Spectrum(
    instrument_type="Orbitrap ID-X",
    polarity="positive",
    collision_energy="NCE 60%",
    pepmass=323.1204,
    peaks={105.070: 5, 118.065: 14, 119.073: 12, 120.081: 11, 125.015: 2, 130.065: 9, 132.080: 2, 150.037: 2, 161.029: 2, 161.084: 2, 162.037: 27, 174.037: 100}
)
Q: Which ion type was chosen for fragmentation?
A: [M+H]+
Q: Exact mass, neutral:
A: 322.1140
Q: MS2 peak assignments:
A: 174.037 C10H8NS+, 162.037 C9H8NS+, 118.065 C8H8N+
Q: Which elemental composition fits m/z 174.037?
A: C10H8NS+
Q: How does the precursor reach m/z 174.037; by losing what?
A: C9H11NO
Q: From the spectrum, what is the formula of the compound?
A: C19H18N2OS
Q: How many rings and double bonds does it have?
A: 12
Q: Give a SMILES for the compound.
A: Cn1cc(SCC(=O)N2CCc3ccccc32)c2ccccc21
